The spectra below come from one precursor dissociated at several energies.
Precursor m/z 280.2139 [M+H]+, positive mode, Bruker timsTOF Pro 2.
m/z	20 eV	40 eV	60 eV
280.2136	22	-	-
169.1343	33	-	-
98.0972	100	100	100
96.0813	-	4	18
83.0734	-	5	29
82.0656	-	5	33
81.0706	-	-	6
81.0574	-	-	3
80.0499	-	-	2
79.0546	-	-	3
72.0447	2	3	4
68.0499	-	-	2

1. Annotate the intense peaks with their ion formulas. 169.1343 C9H17N2O+; 98.0972 C6H12N+; 96.0813 C6H10N+; 83.0734 C5H9N+; 82.0656 C5H8N+
2. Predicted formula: C14H25N5O
3. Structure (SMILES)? C1(C(=O)NCCn2cnnc2C(C)C)NCCC1(C)C
